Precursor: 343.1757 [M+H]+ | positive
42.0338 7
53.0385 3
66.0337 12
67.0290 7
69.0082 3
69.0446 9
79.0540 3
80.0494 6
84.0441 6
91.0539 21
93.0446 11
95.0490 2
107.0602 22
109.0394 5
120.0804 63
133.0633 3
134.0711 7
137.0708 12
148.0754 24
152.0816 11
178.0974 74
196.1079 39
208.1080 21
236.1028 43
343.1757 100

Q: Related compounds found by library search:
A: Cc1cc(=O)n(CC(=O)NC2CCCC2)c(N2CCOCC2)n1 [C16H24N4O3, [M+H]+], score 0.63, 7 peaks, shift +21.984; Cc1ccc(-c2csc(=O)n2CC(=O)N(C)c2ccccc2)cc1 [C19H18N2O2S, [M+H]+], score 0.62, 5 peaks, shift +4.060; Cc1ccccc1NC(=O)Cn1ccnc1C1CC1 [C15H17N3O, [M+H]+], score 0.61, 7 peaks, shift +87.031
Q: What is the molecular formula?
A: C18H22N4O3
Q: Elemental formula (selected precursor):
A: C18H23N4O3+
Q: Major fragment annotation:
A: 236.1028 C11H14N3O3+; 208.1080 C10H14N3O2+; 196.1079 C9H14N3O2+; 178.0974 C9H12N3O+; 148.0754 C9H10NO+; 120.0804 C8H10N+; 107.0602 C6H7N2+; 91.0539 C7H7+
Q: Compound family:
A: Benzenoids > Benzene and substituted derivatives > Anilides
Q: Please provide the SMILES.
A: Cc1cc(=O)n(CC(=O)N(C)c2ccccc2)c(N2CCOCC2)n1
Q: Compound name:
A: N-METHYL-2-[4-METHYL-2-(MORPHOLIN-4-YL)-6-OXO-1,6-DIHYDROPYRIMIDIN-1-YL]-N-PHENYLACETAMIDE
Q: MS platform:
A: Orbitrap ID-X, MSn scans merged into one pseudo-MS2
Q: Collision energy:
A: NCE 20/30/40/60 merged
